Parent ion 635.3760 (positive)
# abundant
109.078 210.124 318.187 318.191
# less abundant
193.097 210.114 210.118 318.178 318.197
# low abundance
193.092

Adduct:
[2M+H]+
Calc. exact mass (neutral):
317.1852
Deduce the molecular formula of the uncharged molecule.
C16H23N5O2
What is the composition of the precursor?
C32H47N10O4+
Assigned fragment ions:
318.191 C16H24N5O2+, 210.124 C10H16N3O2+, 193.097 C10H13N2O2+
Inferred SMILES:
CCc1nc(CNC(=O)c2nn(C)c3c2CC(C)OC3C)c[nH]1
MS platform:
Bruker timsTOF Pro 2
CE:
40 eV
CCS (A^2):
260.6
